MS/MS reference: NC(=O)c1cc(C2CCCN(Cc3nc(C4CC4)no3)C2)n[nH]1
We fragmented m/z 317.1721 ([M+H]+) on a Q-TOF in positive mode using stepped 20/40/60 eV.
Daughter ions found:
91.0546 37
134.0969 41
135.0927 62
147.0563 73
190.0986 999
207.1254 895
317.1733 122
